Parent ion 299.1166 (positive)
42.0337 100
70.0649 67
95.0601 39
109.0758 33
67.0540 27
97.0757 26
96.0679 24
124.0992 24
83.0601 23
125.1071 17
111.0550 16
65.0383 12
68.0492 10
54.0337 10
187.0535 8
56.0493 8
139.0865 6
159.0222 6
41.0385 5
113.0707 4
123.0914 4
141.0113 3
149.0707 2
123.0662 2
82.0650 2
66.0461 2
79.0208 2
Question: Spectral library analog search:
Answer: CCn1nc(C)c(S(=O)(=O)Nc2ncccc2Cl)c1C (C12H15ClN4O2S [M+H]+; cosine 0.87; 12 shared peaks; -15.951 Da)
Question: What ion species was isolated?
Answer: [M+H]+
Question: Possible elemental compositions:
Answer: C12H18N4O3S (-2.1 ppm), C14H19ClN2O3 (+3.0 ppm), C13H24Cl2O3 (-3.1 ppm), C12H15F5N2O (-3.8 ppm), C20H14N2O (-4.3 ppm); 17 CHNOPSFCl formulas within 5 ppm
Question: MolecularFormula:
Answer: C12H18N4O3S
Question: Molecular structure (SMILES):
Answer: CCn1nc(C)c(S(=O)(=O)NCCc2cnoc2)c1C
Question: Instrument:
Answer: Orbitrap ID-X
Question: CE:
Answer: NCE 60
